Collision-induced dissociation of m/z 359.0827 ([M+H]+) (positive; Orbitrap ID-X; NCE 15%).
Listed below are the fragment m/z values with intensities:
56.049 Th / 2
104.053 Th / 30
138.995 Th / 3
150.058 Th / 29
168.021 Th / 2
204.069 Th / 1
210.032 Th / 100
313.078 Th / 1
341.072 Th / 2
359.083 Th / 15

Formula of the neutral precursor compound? C15H19ClN2O4S
SMILES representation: CSCCC(NC(=O)CCNC(=O)c1ccc(Cl)cc1)C(=O)O
